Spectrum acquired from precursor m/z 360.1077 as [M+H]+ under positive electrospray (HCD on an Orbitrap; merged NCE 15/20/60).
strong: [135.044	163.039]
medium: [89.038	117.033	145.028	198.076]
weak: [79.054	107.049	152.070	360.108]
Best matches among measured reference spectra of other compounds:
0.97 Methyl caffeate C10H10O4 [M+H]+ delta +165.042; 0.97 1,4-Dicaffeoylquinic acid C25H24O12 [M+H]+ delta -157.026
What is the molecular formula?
C18H17NO7
